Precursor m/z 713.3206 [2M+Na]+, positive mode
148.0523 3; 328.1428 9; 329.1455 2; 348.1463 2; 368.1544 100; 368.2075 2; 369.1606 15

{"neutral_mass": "345.1664", "formula": "C16H22F3N3O2", "groups": "alcohol, aniline nitrogen, urea, benzene ring, piperidine, aryl fluoride", "smiles": "O=C(NC1CCCN(c2ccccc2F)C1)N(CCO)CC(F)F", "instrument": "Bruker timsTOF Pro 2", "collision_energy": "40 eV", "ccs": "251.4"}
